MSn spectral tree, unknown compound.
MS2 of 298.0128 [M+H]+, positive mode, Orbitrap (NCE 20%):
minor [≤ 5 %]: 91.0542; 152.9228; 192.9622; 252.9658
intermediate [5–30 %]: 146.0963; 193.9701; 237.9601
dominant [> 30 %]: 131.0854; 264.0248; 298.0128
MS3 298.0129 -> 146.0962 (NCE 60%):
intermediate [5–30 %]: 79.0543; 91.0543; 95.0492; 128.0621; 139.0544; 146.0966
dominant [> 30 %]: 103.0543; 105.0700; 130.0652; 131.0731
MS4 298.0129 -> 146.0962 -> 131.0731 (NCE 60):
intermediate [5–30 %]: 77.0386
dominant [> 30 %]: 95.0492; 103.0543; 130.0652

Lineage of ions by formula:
C13H13ClNOS2+ -(C3HClOS2)-> C10H12N+ -(CH3)-> C9H9N+
Q: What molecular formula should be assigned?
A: C13H12ClNOS2
Q: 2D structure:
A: CC1c2ccccc2CCN1c1ssc(=O)c1Cl
